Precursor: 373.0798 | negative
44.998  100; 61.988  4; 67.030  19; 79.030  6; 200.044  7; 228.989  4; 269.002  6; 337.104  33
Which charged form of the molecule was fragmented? [M+Cl]-. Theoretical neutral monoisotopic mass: 338.1103. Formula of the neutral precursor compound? C14H13F3N6O. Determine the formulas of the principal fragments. 337.104 C14H12F3N6O-, 200.044 C8H5F3N3-, 79.030 C4H3N2-, 67.030 C3H3N2-. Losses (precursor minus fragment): ClH (hydrogen chloride) to 337.104. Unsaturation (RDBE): 10. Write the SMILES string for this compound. Cn1nc(C(F)(F)F)c2cc(C(=O)NCCn3cccn3)cnc21. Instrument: Orbitrap ID-X. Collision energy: stepped or merged NCE 15/20/60.
